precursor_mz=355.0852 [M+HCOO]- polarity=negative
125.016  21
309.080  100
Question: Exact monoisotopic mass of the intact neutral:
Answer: 310.0873
Question: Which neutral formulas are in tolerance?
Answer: C18H15ClN2O (-0.9 ppm), C9H17F3O8 (-1.8 ppm), C13H15ClF4N2 (+3.3 ppm), C6H18ClF2N6O2P (-5.0 ppm); 29 CHNOPSFCl formulas within 5 ppm
Question: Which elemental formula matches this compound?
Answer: C18H15ClN2O
Question: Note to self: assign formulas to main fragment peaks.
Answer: 309.080 C18H14ClN2O-; 125.016 C7H6Cl-
Question: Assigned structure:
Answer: c12ccc(C)nc1cccc2NC(=O)Cc1ccc(Cl)cc1
Question: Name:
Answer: 2-(4-chlorophenyl)-N-(2-methylquinolin-5-yl)acetamide
Question: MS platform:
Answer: Orbitrap ID-X
Question: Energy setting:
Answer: NCE 20%
